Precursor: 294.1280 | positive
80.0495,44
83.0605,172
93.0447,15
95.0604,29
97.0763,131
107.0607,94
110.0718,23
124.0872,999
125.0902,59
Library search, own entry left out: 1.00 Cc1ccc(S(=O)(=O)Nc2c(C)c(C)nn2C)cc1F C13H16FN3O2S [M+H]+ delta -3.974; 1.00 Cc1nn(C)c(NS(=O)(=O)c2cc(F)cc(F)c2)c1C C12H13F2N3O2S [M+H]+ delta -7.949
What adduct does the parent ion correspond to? [M+H]+
So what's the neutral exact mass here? 293.1198
Formula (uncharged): C14H19N3O2S
Which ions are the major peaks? 124.0872 C6H10N3+; 107.0607 C6H7N2+; 97.0763 C5H9N2+; 80.0495 C5H6N+
Lost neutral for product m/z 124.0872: C8H10O2S
Which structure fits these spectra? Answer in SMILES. Cc1ccc(C)c(S(=O)(=O)Nc2c(C)c(C)nn2C)c1
What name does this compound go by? 2,5-dimethyl-N-(1,3,4-trimethyl-1H-pyrazol-5-yl)benzene-1-sulfonamide
Which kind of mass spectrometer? Bruker timsTOF Pro 2
Which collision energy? 60 eV
Collision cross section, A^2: 165.5
